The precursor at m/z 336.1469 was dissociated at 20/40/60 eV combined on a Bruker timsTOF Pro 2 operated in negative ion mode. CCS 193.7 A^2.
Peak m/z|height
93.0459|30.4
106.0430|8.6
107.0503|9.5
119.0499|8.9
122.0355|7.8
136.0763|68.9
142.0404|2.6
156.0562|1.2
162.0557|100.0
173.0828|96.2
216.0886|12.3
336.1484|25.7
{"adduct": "[M-H]-", "neutral_mass": "337.1539", "candidate_formulas": "C12H24ClF4N3O (-0.7 ppm), C18H19N5O2 (+0.9 ppm), C17H24ClN3O2 (-4.5 ppm), C10H20FN7O5 (+9.4 ppm); 38 CHNOPSFCl formulas within 10 ppm", "formula": "C18H19N5O2", "smiles": "Cc1cc(NC(=O)NCCc2cccc(O)c2)n(-c2ccccn2)n1"}
